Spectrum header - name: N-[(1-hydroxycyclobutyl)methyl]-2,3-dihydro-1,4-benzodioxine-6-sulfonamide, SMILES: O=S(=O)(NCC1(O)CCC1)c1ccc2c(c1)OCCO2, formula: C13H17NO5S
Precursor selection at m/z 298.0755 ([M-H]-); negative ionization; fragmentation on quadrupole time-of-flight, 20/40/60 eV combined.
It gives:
mass | Relative (%)
:--- | :---
122.025 | 22
135.047 | 8
199.007 | 97
214.020 | 42
298.073 | 100
CCS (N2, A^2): 171.0
